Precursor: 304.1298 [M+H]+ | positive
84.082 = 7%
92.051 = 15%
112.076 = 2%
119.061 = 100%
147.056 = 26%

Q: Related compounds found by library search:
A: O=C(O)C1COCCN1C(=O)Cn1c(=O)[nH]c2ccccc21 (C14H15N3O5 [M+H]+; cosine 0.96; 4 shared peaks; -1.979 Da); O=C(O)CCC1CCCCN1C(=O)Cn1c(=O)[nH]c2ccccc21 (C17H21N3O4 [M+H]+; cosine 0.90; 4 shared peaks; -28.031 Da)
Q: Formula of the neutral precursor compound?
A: C15H17N3O4
Q: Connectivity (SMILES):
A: O=C(O)C1CCCN(C(=O)Cn2c(=O)[nH]c3ccccc32)C1
Q: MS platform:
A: Bruker timsTOF Pro 2
Q: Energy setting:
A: 60 eV
Q: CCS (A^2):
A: 166.5
